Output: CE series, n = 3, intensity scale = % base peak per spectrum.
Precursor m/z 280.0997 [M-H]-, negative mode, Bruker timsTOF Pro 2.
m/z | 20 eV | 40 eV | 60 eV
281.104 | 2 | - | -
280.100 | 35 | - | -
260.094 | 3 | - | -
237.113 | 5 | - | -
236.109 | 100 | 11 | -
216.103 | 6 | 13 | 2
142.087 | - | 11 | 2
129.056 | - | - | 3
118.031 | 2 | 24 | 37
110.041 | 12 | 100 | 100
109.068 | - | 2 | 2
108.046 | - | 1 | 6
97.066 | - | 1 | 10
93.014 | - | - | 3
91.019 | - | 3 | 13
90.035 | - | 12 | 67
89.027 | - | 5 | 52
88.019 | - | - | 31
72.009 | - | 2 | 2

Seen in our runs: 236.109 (C13H15FNO2-) tops the low-energy scan, 110.041 (C6H5FN-) tops the high-energy scan.
fragments	236.109 C13H15FNO2-; 216.103 C13H14NO2-; 142.087 C7H12NO2-; 110.041 C6H5FN-; 91.019 C6H3O-; 90.035 C6H4N-; 89.027 C6H3N-; 88.019 C6H2N-
formula	C14H16FNO4
name	3-(3,5-dimethyloxolane-2-amido)-4-fluorobenzoic acid
smiles	CC1CC(C)C(C(=O)Nc2cc(C(=O)O)ccc2F)O1
